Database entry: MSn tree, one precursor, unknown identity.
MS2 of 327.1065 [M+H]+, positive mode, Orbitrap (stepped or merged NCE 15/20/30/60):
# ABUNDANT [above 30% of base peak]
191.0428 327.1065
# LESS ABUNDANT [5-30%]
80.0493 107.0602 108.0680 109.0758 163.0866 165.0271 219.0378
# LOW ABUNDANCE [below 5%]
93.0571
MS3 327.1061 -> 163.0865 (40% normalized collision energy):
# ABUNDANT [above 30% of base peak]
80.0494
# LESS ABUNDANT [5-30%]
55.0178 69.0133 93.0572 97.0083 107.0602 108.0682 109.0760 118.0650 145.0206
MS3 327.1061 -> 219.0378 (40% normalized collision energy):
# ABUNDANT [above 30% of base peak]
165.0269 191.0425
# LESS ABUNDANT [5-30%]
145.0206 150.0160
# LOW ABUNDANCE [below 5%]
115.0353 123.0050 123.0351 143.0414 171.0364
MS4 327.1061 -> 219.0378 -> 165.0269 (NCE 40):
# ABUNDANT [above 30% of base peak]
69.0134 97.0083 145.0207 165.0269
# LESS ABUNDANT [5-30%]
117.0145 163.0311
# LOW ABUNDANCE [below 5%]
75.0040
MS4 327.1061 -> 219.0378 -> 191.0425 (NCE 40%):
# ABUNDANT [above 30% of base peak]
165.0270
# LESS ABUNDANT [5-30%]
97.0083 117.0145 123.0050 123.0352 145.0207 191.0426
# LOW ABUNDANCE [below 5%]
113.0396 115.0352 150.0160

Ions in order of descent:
C14H14F3N4O2+ -(C5H3F3N2O)-> C9H11N2O+
C14H14F3N4O2+ -(C6H8N2)-> C8H6F3N2O2+ -(C3H2O)-> C5H4F3N2O+
C14H14F3N4O2+ -(C6H8N2)-> C8H6F3N2O2+ -(CO)-> C7H6F3N2O+
formula	C14H13F3N4O2
smiles	CC(C(=O)NCc1ccncc1)n1nc(C(F)(F)F)ccc1=O
